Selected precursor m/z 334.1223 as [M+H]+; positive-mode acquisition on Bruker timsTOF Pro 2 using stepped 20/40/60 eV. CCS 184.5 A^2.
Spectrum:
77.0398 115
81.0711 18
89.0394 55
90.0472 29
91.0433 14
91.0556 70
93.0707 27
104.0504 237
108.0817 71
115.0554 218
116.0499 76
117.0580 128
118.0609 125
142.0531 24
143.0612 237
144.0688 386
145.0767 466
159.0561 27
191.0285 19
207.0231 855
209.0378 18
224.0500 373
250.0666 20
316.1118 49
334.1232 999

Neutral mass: 333.1147
Best-matching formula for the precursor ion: C16H20N3O3S+
Assign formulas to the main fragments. 207.0231 C9H7N2O2S+, 145.0767 C9H9N2+, 144.0688 C9H8N2+
What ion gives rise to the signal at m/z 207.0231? C9H7N2O2S+
Which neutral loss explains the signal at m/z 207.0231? C7H13NO
What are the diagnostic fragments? 77.0398 = phenyl
Which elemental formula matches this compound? C16H19N3O3S
RDBE: 9
Identify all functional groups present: alcohol, sulfonamide, benzene ring, pyrazole
Connectivity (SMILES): O=S(=O)(NC1CC(O)C12CCC2)c1cnn(-c2ccccc2)c1
